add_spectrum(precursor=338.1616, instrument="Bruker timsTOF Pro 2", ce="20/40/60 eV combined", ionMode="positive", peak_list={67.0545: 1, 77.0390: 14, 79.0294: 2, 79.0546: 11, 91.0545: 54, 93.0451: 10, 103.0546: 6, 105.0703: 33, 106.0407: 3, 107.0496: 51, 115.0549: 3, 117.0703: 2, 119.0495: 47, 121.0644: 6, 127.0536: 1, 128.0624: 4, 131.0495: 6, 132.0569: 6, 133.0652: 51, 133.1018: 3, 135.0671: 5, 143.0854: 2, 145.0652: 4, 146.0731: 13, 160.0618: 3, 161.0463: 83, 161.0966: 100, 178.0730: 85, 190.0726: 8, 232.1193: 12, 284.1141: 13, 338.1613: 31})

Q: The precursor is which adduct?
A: [M+H]+
Q: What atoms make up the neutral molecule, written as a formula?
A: C18H19N5O2
Q: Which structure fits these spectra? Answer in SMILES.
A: Cc1ccnc2nc(C(=O)NCc3ccccc3OC3CCC3)nn12
Q: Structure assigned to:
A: N-[(2-cyclobutoxyphenyl)methyl]-7-methyl-[1,2,4]triazolo[1,5-a]pyrimidine-2-carboxamide
